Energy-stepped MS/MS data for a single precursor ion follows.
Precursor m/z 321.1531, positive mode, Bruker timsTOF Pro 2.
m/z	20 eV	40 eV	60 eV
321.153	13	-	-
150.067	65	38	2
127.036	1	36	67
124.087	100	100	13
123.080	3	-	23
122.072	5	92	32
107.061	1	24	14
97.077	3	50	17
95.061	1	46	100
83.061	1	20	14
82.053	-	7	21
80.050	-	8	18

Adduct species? [M+H]+
MS2 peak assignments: 150.067 C7H8N3O+; 127.036 C7H5F2+; 124.087 C6H10N3+; 97.077 C5H9N2+; 83.061 C4H7N2+; 82.053 C4H6N2+
Based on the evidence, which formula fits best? C16H18F2N4O
Any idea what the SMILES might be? CCC(NC(=O)NCc1ccnc(C)n1)c1cc(F)ccc1F
